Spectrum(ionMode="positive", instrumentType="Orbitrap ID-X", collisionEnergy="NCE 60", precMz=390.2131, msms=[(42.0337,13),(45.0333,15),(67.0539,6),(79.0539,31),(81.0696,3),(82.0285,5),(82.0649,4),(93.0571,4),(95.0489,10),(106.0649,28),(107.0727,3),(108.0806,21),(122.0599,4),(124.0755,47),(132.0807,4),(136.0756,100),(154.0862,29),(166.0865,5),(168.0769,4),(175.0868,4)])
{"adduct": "[M+H]+", "neutral_mass": "389.2063", "precursor_ion": "C19H28N5O4+", "fragments": "154.0862 C8H12NO2+, 136.0756 C8H10NO+, 124.0755 C7H10NO+, 108.0806 C7H10N+, 106.0649 C7H8N+, 67.0539 C5H7+, 45.0333 C2H5O+, 42.0337 C2H4N+", "formula": "C19H27N5O4", "rdbe": "9", "groups": "methoxy; secondary amine; aniline nitrogen; pyridine; pyrrolidine; pyrimidine", "smiles": "COCc1cnc(OC)c(CNC2CCN(c3cc(=O)n(C)c(=O)n3C)C2)c1"}
